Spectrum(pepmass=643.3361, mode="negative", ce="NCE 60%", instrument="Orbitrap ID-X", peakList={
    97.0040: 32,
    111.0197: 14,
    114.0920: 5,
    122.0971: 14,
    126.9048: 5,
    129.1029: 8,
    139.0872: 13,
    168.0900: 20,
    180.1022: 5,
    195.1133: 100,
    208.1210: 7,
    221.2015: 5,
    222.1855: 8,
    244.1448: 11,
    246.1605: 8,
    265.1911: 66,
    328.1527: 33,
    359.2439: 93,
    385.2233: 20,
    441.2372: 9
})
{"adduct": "[M+Cl]-", "formula": "C33H48N6O5", "fragments": "359.2439 C20H31N4O2-; 246.1605 C14H20N3O-; 244.1448 C14H18N3O-; 222.1855 C14H24NO-; 139.0872 C7H11N2O-; 129.1029 C6H13N2O-; 122.0971 C8H12N-; 111.0197 C4H3N2O2-", "smiles": "CCC(C)C(NC(=O)C(CC1CCCCC1)NC(=O)c1ccno1)C(=O)NCc1cccc(C(=O)N2CCC(CN)CC2)c1"}
